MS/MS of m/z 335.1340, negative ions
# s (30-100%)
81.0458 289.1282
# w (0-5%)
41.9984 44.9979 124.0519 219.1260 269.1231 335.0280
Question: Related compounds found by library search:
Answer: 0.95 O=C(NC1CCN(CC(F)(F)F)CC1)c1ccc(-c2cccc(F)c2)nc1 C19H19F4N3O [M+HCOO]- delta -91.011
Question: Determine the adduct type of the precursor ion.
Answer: [M+HCOO]-
Question: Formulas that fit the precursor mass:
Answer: C14H21ClF2N2 (-1.2 ppm), C12H17F3N4O (+1.2 ppm), C10H14N10O (+2.0 ppm); 10 CHNOPSFCl formulas within 5 ppm
Question: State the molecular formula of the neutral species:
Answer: C12H17F3N4O
Question: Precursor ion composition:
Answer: C13H18F3N4O3-
Question: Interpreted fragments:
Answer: 289.1282 C12H16F3N4O-, 124.0519 C5H6N3O-, 81.0458 C4H5N2-
Question: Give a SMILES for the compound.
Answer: Cc1ncc(C(=O)NC2CCN(CC(F)(F)F)CC2)[nH]1
Question: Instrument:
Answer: Orbitrap ID-X
Question: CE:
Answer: NCE 15/20/60 merged
